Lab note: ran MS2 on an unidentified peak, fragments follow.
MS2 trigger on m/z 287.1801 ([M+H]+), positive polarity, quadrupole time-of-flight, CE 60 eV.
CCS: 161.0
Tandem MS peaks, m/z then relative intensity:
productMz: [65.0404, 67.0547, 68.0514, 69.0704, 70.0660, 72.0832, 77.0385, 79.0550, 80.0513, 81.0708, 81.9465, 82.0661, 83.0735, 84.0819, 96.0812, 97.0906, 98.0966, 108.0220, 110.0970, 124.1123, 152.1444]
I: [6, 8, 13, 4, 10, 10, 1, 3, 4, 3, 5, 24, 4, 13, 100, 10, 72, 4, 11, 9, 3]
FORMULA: C14H26N2O2S
NAME: 1-cyclopropylmethanesulfonyl-4-(pyrrolidin-1-yl)azepane
SMILES: C1CCN(C2CCCN(S(=O)(=O)CC3CC3)CC2)C1
